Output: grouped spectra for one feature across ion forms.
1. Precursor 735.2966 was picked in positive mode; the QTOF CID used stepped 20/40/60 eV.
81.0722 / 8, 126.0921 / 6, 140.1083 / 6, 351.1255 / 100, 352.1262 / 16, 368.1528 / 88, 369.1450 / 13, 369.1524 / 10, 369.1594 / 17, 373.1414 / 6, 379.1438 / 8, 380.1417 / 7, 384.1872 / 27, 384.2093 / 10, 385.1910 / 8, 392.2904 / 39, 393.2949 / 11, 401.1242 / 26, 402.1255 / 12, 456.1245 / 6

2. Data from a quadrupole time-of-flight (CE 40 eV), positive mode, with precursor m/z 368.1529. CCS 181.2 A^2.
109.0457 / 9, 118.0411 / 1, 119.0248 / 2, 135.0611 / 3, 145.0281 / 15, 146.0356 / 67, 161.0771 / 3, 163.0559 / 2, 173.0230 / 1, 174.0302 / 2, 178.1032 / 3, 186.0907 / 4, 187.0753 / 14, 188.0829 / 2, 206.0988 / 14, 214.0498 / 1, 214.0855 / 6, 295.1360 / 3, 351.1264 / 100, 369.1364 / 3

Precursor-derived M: 367.1447 from 735.2966 as [2M+H]+, 367.1456 from 368.1529 as [M+H]+.
Identify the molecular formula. C19H18FN5O2
Main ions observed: from the [M+H]+ precursor, 351.1264 C19H16FN4O2+, 295.1360 C17H16FN4+, 206.0988 C12H13FNO+, 186.0907 C12H12NO+, 109.0457 C7H6F+
Which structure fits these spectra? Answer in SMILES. NC(=O)c1cnn2c(C(=O)N3CCCC3Cc3ccc(F)cc3)ccnc12
